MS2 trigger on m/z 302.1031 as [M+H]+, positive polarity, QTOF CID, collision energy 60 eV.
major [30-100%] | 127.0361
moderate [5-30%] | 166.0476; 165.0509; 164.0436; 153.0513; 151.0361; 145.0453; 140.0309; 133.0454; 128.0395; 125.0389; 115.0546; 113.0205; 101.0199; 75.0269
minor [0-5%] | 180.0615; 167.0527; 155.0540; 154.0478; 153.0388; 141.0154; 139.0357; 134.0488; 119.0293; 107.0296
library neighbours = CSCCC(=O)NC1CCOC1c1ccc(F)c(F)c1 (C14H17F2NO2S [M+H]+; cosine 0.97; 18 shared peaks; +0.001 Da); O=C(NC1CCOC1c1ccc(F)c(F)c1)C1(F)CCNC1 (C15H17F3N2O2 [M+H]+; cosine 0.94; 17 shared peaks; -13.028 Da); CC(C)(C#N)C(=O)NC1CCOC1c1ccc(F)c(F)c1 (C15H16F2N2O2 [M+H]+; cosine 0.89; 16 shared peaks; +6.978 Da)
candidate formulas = C14H17F2NO2S (+3.4 ppm), C9H18ClF2N5S (+6.2 ppm), C10H24NO3PS2 (+7.6 ppm); 38 CHNOPSFCl formulas within 10 ppm
formula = C14H17F2NO2S
groups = amide; thioether; benzene ring; aryl fluoride
smiles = CSC(C)C(=O)NC1CCOC1c1ccc(F)c(F)c1
